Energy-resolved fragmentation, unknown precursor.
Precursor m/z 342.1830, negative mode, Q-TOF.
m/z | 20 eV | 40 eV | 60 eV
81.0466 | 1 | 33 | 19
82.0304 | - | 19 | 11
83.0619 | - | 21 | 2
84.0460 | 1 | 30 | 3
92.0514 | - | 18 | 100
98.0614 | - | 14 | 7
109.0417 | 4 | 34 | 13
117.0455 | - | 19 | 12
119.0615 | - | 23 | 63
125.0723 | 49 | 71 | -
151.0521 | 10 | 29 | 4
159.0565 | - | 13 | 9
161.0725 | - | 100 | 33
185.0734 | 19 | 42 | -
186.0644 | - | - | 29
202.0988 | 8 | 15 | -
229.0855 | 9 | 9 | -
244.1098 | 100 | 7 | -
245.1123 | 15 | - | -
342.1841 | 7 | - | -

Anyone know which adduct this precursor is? [M-H]-
Assigned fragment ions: 244.1098 C13H14N3O2-; 202.0988 C11H12N3O-; 185.0734 C11H9N2O-; 161.0725 C9H9N2O-; 159.0565 C9H7N2O-; 151.0521 C7H7N2O2-; 109.0417 C5H5N2O-; 98.0614 C5H8NO-
What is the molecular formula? C19H25N3O3
Identify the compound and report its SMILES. Cn1c(CNC(=O)CC2(O)CCCCC2)cc(=O)n1-c1ccccc1
